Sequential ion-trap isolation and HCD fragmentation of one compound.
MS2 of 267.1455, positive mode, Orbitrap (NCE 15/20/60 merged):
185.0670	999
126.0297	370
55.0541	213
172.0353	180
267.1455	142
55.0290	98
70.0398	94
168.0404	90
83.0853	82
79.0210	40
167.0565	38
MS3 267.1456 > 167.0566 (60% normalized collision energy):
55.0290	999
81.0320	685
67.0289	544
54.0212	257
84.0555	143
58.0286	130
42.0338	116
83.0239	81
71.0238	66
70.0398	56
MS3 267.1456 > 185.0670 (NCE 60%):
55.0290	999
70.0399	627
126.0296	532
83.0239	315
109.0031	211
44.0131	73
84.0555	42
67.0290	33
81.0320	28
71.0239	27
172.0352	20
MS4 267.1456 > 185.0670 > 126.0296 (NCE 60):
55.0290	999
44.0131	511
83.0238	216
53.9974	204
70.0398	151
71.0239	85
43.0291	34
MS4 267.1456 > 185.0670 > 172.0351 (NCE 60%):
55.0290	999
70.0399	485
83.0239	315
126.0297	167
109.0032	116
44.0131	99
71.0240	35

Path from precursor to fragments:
C12H19N4O3+ -(C6H12O)-> C6H7N4O2+
C12H19N4O3+ -(C6H10)-> C6H9N4O3+ -(C2H5NO)-> C4H4N3O2+
ADDUCT: [M+H]+
FORMULA: C12H18N4O3
SMILES: CN(C(=O)c1[nH]c(=O)[nH]c(=O)c1N)C1CCCCC1
